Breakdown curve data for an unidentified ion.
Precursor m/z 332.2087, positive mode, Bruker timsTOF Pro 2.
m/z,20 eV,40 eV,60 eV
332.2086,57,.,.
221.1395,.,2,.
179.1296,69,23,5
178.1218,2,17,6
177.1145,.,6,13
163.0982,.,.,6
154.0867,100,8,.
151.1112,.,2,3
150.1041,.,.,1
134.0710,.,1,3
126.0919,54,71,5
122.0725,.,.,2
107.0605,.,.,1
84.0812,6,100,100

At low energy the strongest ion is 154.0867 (C8H12NO2+), but at high energy 84.0812 (C5H10N+) outgrows it.
1. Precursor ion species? [M+H]+
2. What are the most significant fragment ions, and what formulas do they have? 179.1296 C9H15N4+; 177.1145 C9H13N4+; 154.0867 C8H12NO2+; 126.0919 C7H12NO+; 84.0812 C5H10N+
3. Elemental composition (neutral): C17H25N5O2
4. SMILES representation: CC(=O)N1CCCCC1C(=O)N1CCc2nnc(N(C)C)cc2C1
